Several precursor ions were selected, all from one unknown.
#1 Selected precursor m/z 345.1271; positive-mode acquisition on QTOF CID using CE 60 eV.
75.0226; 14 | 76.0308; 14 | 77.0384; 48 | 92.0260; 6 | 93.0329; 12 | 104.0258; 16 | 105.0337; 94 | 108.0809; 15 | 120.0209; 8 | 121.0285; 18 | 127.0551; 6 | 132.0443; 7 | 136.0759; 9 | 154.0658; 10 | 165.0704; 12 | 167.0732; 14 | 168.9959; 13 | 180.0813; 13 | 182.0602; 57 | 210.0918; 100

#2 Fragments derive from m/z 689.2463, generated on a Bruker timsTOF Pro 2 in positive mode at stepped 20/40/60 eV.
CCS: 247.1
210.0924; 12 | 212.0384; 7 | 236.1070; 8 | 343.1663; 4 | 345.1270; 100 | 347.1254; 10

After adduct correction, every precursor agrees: 344.1198 from 345.1271 as [M+H]+; 344.1195 from 689.2463 as [2M+H]+.
{"formula": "C18H20N2O3S", "fragments": "from the [M+H]+ precursor, 210.0918 C14H12NO+; 105.0337 C7H5O+; 104.0258 C7H4O+; 77.0384 C6H5+; 76.0308 C6H4+", "smiles": "CN(C)S(=O)(=O)c1cccc(C(=O)N2CCCc3ccccc32)c1"}
